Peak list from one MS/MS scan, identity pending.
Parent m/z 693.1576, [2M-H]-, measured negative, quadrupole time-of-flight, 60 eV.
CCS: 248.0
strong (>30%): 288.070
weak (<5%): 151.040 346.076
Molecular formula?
C17H17NO5S
What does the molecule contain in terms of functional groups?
carboxylic acid; amide; benzene ring; morpholine; thiophene
Suggested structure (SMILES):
O=C(O)COc1cccc(C(=O)N2CCOC(c3ccsc3)C2)c1
